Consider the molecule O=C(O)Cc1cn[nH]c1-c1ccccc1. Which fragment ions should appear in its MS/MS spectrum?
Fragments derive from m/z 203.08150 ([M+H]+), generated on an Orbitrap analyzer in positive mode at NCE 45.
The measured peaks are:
**Major, > 30 %** 130.06494 140.04929 157.07594
**Moderate, 5–30 %** 103.05393 117.05711 128.06184 142.05246 203.08188
